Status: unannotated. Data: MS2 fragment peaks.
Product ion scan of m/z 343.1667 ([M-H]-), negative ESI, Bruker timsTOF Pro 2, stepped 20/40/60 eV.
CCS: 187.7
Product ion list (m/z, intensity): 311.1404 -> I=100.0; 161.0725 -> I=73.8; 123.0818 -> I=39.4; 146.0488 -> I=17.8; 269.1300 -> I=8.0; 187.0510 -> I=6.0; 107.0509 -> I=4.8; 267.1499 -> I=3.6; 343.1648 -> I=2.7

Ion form [M-H]-; neutral M computed as 343.1667 + 1.0073 = 344.1740.
formula_candidates=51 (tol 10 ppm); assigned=C19H24N2O4; error=+1.1 ppm; rdbe=9
Fragment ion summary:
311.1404 C18H19N2O3-, loss of methanol (CH4O)
269.1300 C16H17N2O2-, loss of C3H6O2
161.0725 C9H9N2O-, loss of C10H14O3
146.0488 C8H6N2O-, loss of C11H17O3
123.0818 C8H11O-, loss of C11H12N2O3
Taken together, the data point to c1ccc2c(c1NC(=O)CC1(CC(=O)OC)CCCC1)CN(C)C2=O (C19H24N2O4).
